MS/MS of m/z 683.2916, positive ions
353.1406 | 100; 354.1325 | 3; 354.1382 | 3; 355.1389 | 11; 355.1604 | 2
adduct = [2M+Na]+
formula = C17H22N4OS
fragments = 353.1406 C17H22N4NaOS+
instrument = Bruker timsTOF Pro 2
collision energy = 20 eV
ccs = 280.2
